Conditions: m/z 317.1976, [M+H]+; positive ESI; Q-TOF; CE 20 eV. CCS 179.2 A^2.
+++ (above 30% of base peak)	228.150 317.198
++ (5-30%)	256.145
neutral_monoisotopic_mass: 316.1899. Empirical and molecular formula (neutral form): C17H24N4O2. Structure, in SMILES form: Cc1cccc2ncnc(NC(CC(C)C)C(=O)NCCO)c12.
